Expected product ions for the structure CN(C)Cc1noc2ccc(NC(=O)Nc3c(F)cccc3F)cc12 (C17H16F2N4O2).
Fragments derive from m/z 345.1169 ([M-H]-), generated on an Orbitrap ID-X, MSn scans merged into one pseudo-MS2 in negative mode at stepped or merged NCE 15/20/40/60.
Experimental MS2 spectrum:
MAJOR (over 30%):
88.0193 128.0316 132.0329
MODERATE (5 to 30%):
108.0256
MINOR (up to 5%):
50.0035 190.0978 268.0525
